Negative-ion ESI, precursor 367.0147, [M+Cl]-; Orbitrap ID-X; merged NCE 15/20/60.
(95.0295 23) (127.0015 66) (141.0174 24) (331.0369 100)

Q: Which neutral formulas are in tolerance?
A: C16H13FN2OS2 (-0.1 ppm), C21H7F3O (+1.2 ppm), C18H9ClN4O (-3.6 ppm), C9H11F3N2O8 (-4.4 ppm), C13H6F2N6O3 (-5.0 ppm); 54 CHNOPSFCl formulas within 5 ppm
Q: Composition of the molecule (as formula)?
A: C16H13FN2OS2
Q: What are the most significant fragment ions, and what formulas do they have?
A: 331.0369 C16H12FN2OS2-; 141.0174 C7H6FS-
Q: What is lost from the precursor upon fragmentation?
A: ClH (hydrogen chloride) to 331.0369
Q: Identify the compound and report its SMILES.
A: Cc1nc2cc(NC(=O)CSc3ccc(F)cc3)ccc2s1
